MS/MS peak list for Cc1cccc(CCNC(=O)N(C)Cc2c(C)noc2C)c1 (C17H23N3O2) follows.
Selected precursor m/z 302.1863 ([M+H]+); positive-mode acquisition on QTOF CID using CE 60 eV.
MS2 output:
s, above 30% of base peak: 91.0549 117.0706 119.0861. m, 5-30%: 68.0503 77.0395 79.0548 98.0611 103.0544 104.0627 110.0608 115.0549 144.0814.
